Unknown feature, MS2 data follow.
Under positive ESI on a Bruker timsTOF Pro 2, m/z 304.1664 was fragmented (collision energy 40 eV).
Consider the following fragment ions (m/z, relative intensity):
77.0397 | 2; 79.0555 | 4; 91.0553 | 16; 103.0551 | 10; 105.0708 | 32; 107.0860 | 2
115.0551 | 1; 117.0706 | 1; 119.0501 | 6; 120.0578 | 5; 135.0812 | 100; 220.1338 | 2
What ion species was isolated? [M+H]+. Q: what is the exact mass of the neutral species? 303.1583. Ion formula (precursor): C16H22N3O3+. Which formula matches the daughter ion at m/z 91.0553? C7H7+. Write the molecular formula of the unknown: C16H21N3O3. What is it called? (3R,5R)-1-{[4-(methoxymethyl)phenyl]methyl}-5-(3-methyl-1,2,4-oxadiazol-5-yl)pyrrolidin-3-ol. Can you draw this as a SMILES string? COCc1ccc(CN2CC(O)CC2c2nc(C)no2)cc1.
